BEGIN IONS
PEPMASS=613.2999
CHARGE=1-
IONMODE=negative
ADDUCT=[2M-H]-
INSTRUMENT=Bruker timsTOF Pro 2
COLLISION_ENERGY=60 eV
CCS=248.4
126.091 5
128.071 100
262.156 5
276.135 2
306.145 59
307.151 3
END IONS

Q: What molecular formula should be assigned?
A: C15H21N3O4
Q: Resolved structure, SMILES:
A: CC1(C(=O)O)CCN(C(=O)CCCc2nc(C3CC3)no2)C1
